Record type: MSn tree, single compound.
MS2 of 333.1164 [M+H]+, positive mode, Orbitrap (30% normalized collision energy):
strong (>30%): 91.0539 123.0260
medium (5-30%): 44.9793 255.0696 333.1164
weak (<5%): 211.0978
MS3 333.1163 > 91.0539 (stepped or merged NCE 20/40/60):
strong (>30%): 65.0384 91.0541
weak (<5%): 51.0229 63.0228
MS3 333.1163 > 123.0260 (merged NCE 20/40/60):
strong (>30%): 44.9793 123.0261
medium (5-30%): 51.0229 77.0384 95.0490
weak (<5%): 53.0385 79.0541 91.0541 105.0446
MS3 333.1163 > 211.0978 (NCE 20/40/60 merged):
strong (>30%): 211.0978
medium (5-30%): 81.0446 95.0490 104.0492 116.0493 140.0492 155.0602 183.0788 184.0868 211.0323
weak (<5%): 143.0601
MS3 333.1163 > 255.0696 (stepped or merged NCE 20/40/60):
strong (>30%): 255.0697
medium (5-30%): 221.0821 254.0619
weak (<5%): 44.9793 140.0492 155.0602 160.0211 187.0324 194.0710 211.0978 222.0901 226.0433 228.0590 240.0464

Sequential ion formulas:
C19H17N4S+ -(C12H10N4S)-> C7H7+
C19H17N4S+ -(C6H6)-> C13H11N4S+
FORMULA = C19H16N4S
SMILES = Cn1nc(-c2ccccc2)c2c(=S)n(Cc3ccccc3)ncc21
